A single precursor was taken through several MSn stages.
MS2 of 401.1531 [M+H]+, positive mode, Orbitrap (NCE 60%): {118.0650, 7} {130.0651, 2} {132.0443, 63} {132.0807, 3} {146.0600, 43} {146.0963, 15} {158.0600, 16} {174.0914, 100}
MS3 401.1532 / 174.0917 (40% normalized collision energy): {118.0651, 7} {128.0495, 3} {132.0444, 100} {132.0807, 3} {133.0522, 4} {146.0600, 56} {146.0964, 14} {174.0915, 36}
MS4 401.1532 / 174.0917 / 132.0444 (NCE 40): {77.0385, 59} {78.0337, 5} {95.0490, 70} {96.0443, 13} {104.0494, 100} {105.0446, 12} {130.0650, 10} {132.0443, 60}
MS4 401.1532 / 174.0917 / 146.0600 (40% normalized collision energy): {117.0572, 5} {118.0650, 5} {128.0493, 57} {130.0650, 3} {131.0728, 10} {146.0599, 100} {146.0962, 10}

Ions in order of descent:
C21H25N2O4S+, minus C10H13NO3S gives C11H12NO+, minus C3H6 gives C8H6NO+
C21H25N2O4S+, minus C10H13NO3S gives C11H12NO+, minus C2H4 gives C9H8NO+
Formula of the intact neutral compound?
C21H24N2O4S
Predicted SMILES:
CC(C)c1cccc(S(=O)(=O)NC(=O)CCC2Cc3ccccc3NC2=O)c1
